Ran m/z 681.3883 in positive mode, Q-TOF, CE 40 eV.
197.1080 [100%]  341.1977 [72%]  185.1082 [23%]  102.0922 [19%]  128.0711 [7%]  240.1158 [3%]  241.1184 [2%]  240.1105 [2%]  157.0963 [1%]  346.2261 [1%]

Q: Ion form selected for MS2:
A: [2M+H]+
Q: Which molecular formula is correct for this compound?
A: C19H24N4O2
Q: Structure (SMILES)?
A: O=C(NCc1ccc(-n2ccc(C3CC3)n2)cc1)N1CCCC1CO
